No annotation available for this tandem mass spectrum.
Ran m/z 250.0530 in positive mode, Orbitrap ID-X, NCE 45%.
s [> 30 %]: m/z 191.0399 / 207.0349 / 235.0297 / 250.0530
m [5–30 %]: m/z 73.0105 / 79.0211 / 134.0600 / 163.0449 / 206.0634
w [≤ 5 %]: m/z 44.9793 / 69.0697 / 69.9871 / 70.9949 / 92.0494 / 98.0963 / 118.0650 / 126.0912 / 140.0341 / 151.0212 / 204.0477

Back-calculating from [M+H]+, 250.0530 - 1.0073 yields a neutral mass of 249.0457 Da.
Neutral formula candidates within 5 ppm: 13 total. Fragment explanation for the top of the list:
C12H11NO3S -1.0 ppm, 100%
C6H10F3NO6 -1.2 ppm, 73%
C10H5F2N5O -2.0 ppm, 52%
C6H12N5O2PS +3.2 ppm, 71%
m/z 163.0449: C9H9NS+ (C12H11NO3S); unassigned (C6H10F3NO6).
The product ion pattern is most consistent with C12H11NO3S (mass error -1.0 ppm, RDBE 8).
Given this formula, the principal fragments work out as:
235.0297 C11H9NO3S+, loss of a methyl radical (CH3)
207.0349 C10H9NO2S+, loss of C2H3O
206.0634 C11H12NOS+, loss of carbon dioxide (CO2)
191.0399 C10H9NOS+, loss of C2H3O2
163.0449 C9H9NS+, loss of C3H3O3
Pretty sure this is COc1ccc(-c2nc(C)c(C(=O)O)s2)cc1 - formula checks out as C12H11NO3S.
